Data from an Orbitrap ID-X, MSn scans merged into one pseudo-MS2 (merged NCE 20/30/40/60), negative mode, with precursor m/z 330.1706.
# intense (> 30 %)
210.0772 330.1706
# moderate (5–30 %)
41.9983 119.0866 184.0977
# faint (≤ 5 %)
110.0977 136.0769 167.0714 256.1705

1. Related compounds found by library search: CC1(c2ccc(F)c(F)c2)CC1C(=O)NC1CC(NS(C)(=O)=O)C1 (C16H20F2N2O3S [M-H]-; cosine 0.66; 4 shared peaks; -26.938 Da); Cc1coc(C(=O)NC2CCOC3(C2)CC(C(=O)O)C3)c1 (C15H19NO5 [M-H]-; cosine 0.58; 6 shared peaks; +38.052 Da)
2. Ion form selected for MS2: [M-H]-
3. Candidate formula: C19H25NO4
4. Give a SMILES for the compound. CCc1ccccc1CC(=O)NC1CCOC2(C1)CC(C(=O)O)C2
